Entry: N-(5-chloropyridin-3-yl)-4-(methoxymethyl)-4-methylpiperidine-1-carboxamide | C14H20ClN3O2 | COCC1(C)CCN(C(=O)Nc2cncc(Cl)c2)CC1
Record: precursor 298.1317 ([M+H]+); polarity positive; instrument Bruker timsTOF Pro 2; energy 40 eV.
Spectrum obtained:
```
(155.001,1.00) <C6H4ClN2O+>
(119.025,0.07) <C6H3N2O+>
(112.113,0.06) <C7H14N+>
(144.139,0.02) <C8H18NO+>
```
